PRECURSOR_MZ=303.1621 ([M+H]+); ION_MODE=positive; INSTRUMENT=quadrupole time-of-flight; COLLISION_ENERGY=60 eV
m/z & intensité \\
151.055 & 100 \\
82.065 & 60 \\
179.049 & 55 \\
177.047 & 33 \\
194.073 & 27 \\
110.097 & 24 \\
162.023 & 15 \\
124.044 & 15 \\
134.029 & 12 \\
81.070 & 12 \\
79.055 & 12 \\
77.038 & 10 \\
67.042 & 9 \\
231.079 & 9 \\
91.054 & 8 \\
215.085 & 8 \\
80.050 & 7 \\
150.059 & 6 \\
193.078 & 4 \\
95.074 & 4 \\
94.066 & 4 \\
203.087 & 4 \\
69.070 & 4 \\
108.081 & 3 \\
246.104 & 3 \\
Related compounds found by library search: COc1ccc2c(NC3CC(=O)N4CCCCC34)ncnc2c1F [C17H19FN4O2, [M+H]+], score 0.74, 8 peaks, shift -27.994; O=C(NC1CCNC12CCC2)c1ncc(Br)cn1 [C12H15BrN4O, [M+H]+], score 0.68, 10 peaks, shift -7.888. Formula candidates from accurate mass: C15H26O4S (-1.2 ppm), C16H19FN4O (+1.8 ppm), C14H24FN2O2P (-3.7 ppm), C15H23FO5 (+6.2 ppm), C11H22N6O2S (+7.7 ppm); 25 CHNOPSFCl formulas within 10 ppm. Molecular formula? C16H19FN4O. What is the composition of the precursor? C16H20FN4O+. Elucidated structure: COc1ccc2c(NC3CCNC34CCC4)ncnc2c1F.
